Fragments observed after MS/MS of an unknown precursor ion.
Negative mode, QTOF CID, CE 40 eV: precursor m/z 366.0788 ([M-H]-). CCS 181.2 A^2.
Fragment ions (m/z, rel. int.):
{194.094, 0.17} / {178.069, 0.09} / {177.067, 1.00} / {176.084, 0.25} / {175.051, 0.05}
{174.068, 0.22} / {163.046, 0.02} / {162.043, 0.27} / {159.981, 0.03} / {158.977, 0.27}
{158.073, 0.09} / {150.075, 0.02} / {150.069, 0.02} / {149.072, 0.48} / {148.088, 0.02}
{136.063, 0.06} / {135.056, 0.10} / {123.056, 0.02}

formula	C17H19Cl2N3O2
smiles	Cc1nc(C)c(CCC(=O)NCCc2ccc(Cl)cc2Cl)c(=O)[nH]1
